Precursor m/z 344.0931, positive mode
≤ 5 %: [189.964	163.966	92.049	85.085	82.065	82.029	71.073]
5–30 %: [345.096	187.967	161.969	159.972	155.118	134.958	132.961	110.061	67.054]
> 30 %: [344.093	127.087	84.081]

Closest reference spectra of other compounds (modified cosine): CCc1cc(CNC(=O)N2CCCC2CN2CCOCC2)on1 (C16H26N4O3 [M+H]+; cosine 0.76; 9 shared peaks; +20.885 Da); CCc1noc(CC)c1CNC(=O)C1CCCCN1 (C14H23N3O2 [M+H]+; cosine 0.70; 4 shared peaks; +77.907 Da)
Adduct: [M+H]+
Uncharged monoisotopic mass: 343.0854
Possible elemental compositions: C15H19Cl2N3O2 (+1.1 ppm), C13H14F5NO4 (+4.4 ppm), C12H23Cl2N3O2S (-8.7 ppm); 89 CHNOPSFCl formulas within 10 ppm
Deduce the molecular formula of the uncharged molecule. C15H19Cl2N3O2
Motif-indicating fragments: 84.081 = tetrahydropyridinium (piperidine type)
Substructures: amide, tertiary amine, benzene ring, piperidine, aryl chloride
In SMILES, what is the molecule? CN(C)C1CCN(C(=O)C(=O)Nc2ccc(Cl)cc2Cl)CC1
Which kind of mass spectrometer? Bruker timsTOF Pro 2
Energy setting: 20/40/60 eV combined
CCS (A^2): 180.9
